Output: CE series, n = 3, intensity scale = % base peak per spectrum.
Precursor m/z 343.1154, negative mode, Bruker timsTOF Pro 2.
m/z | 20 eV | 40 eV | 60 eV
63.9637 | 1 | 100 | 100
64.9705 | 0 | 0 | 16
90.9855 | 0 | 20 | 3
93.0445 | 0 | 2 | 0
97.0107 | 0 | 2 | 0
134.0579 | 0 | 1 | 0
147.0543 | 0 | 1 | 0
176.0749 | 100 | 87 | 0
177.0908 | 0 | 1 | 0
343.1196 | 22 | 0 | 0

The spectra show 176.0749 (C7H14NO2S-) as the strongest signal at low energy, with 63.9637 (O2S-) taking its place at high energy.
1. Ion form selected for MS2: [M-H]-
2. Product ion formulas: 176.0749 C7H14NO2S-; 90.9855 C2H3O2S-; 64.9705 HO2S-; 63.9637 O2S-
3. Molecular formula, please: C15H24N2O3S2
4. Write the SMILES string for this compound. CC(Cc1cccs1)NC(=O)N1CCC(C)(C)S(=O)(=O)CC1
5. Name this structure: 7,7-dimethyl-1,1-dioxo-N-[1-(thiophen-2-yl)propan-2-yl]-1lambda6,4-thiazepane-4-carboxamide
